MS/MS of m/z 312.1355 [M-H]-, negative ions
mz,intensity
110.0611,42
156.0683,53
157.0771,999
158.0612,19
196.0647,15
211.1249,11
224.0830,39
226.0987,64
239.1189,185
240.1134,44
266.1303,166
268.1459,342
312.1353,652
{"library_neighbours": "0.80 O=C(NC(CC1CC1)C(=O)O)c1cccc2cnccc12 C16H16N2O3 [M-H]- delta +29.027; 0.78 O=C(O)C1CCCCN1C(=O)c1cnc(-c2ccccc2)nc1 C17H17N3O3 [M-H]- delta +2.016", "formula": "C17H19N3O3", "fragments": "268.1459 C16H18N3O-; 266.1303 C16H16N3O-; 240.1134 C14H14N3O-; 239.1189 C15H15N2O-; 226.0987 C13H12N3O-; 157.0771 C10H9N2-; 156.0683 C7H10NO3-; 110.0611 C6H8NO-", "smiles": "Cc1cc(C(=O)N2CCCC2(C)C(=O)O)ccc1-n1cccn1", "instrument": "Bruker timsTOF Pro 2", "collision_energy": "stepped 20/40/60 eV", "ccs": "177.3"}
